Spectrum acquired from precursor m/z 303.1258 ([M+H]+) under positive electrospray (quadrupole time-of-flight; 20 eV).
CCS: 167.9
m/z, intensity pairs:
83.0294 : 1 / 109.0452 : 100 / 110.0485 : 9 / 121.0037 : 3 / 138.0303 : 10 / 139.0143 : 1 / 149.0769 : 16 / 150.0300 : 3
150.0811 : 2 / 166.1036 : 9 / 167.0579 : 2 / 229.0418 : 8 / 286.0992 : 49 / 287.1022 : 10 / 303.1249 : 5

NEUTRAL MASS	302.1179
FRAGMENTS	286.0992 C15H13FN3O2+; 166.1036 C10H13FN+; 149.0769 C10H10F+; 138.0303 C5H4N3O2+; 109.0452 C7H6F+
DIAGNOSTIC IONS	109.0452 = fluorobenzyl
FORMULA	C15H15FN4O2
GROUPS	amide, benzene ring, pyrazole, aryl fluoride
SMILES	c1cccc(CN(C(=O)c2cc(C(N)=O)[nH]n2)C2CC2)c1F
NAME	N3-cyclopropyl-N3-[(2-fluorophenyl)methyl]-1H-pyrazole-3,5-dicarboxamide
